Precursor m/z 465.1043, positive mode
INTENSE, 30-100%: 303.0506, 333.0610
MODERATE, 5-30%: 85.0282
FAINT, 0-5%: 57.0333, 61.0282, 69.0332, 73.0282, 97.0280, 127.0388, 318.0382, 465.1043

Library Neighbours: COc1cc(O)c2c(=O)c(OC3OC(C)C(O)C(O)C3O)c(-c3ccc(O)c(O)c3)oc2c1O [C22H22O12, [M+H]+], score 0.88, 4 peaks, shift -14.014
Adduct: [M+H]+
Formula: C21H20O12
Class: Flavonoids / Flavonoid glycosides
Np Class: Shikimates and Phenylpropanoids > Flavonoids > Flavonols
Name: quercetin-3'-glucoside
Smiles: c1cc(-c2oc3cc(O)cc(O)c3c(=O)c2O)cc(OC2OC(CO)C(O)C(O)C2O)c1O
Instrument: Orbitrap ID-X
Collision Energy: NCE 30%
